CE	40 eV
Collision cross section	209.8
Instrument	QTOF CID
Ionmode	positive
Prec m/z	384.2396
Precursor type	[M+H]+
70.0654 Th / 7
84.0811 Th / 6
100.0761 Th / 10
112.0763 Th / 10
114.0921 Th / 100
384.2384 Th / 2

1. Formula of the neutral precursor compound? C21H29N5O2
2. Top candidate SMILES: c1ccc(C(=O)Nc2cnn(CCN3CCOCC3)c2)cc1CN1CCCC1
